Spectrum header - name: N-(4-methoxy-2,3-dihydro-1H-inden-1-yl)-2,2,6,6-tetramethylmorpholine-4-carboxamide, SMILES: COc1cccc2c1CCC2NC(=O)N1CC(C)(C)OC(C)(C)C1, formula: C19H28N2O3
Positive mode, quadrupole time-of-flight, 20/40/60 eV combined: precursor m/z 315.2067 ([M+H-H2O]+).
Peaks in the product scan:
minor (0-5%): 70.0647 / 96.0823 / 119.0869 / 132.0564. intermediate (5-30%): 91.0542 / 115.0539 / 117.0684 / 127.0533 / 315.2076. dominant (30-100%): 126.1280 / 147.0801 / 169.1337.
CCS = 179.4
